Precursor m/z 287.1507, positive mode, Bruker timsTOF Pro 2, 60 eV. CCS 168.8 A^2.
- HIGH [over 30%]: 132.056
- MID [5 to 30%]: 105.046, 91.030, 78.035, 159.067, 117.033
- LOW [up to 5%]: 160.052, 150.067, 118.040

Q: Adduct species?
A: [M+H]+
Q: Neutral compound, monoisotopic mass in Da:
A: 286.1430
Q: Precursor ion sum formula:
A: C15H19N4O2+
Q: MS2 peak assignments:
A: 159.067 C8H7N4+; 132.056 C7H6N3+; 78.035 C5H4N+
Q: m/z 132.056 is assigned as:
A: C7H6N3+
Q: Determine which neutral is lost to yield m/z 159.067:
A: C7H12O2
Q: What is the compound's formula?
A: C15H18N4O2
Q: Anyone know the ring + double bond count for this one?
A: 9
Q: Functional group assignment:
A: amide; pyridine; morpholine; imidazole
Q: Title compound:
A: 2-cyclopropyl-4-{3-methyl-3H-imidazo[4,5-b]pyridine-7-carbonyl}morpholine
Q: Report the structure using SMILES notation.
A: Cn1cnc2c(C(=O)N3CCOC(C4CC4)C3)ccnc21
